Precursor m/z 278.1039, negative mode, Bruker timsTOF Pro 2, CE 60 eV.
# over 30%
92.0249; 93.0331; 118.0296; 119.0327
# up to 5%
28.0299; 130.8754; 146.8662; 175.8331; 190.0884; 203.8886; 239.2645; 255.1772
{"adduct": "[M-H]-", "neutral_mass": "279.1107", "formula": "C14H17NO5", "fragments": "190.0884 C11H12NO2-, 118.0296 C7H4NO-, 93.0331 C6H5O-, 92.0249 C6H4O-", "smiles": "C(=O)(O)COc1cccc(C(=O)NC2(C)CCOC2)c1"}
